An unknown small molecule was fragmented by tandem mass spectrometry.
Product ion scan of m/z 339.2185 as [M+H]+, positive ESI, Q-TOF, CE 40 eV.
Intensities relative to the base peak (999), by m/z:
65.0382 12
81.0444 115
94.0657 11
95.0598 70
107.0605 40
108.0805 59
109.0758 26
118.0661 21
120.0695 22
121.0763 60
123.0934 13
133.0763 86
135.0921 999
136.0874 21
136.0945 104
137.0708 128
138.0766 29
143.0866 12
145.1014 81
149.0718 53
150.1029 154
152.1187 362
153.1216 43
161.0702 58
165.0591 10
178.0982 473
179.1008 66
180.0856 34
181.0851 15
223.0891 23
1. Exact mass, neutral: 338.2107
2. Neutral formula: C20H26N4O
3. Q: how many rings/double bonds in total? 10
4. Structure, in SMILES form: CC1(CNC(=O)N2CCC(c3ccn[nH]3)CC2)Cc2ccccc2C1
